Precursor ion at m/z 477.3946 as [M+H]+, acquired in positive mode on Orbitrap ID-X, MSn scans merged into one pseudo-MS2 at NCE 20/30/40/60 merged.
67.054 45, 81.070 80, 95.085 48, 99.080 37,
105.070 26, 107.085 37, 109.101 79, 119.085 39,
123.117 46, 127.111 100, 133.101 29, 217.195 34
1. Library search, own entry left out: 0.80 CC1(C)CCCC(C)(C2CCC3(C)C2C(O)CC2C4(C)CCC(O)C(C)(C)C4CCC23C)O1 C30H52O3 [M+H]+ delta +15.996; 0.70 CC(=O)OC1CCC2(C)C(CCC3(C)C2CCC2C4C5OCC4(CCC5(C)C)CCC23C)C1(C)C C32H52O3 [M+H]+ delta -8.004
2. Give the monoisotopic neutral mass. 476.3866
3. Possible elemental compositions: C30H52O4 (+1.6 ppm), C24H53N4O3P (+3.8 ppm), C31H53FS (+4.5 ppm); 12 CHNOPSFCl formulas within 5 ppm
4. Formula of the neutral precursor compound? C30H52O4
5. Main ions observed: 127.111 C8H15O+, 123.117 C9H15+, 109.101 C8H13+, 95.085 C7H11+, 81.070 C6H9+
6. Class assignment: Lipids and lipid-like molecules > Prenol lipids > Terpene glycosides
7. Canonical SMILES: OC1CC2C3(C)CCC(O)C(C)(C)C3C(O)CC2(C)C2(C)CCC(C3(C)CCCC(C)(C)O3)C12
8. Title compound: Panaxatriol
9. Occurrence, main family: Araliaceae
